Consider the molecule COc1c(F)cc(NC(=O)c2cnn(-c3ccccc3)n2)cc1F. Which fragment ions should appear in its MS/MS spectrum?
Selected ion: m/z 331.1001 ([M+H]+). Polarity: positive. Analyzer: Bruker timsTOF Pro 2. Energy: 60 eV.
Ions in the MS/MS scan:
<productMz>63.024 65.039 77.039 89.039 90.034 95.029 100.012 104.049 113.020 116.050 117.045 128.007 172.051 298.065</productMz>
<rel>30 113 396 804 299 24 81 36 40 519 1000 32 518 27</rel>
<label>"" "" "C6H5+" "" "" "C6H4F+" "" "" "C6H3F2+" "" "" "" "C9H6N3O+" "C15H8F2N4O+"</label>
